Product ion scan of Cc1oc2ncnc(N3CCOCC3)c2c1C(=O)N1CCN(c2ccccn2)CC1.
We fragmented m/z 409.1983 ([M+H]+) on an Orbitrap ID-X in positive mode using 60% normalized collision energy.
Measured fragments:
large (30-100%):
190.098	202.061	190.061	177.066	189.066	246.087	218.093	188.082	163.050	173.071
medium (5-30%):
200.082	121.076
